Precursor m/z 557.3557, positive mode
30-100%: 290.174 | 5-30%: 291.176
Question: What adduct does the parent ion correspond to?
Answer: [2M+Na]+
Question: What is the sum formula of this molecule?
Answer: C15H25NO3
Question: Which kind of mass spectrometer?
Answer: Bruker timsTOF Pro 2
Question: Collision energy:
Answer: 20 eV
Question: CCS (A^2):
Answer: 237.1
